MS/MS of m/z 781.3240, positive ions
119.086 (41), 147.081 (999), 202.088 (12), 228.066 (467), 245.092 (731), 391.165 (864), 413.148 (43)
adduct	[2M+H]+
neutral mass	390.1580
formula	C23H22N2O4
fragments	391.165 C23H23N2O4+, 245.092 C13H13N2O3+, 147.081 C10H11O+
smiles	Cc1ccc(C(=O)NC2CCOc3c(C)cccc32)cc1NC(=O)c1ccco1
instrument	Bruker timsTOF Pro 2
collision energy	20/40/60 eV combined
ccs	286.1
